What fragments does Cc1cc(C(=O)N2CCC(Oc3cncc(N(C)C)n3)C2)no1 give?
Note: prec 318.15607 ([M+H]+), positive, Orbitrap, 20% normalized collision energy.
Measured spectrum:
318.15623[75] "C15H20N5O3+"
179.08146[87] "C9H11N2O2+"
167.08530[3]
140.08158[100] "C6H10N3O+"
137.07071[2] "C7H9N2O+"
128.03393[7]
96.04415[6] "C5H6NO+"
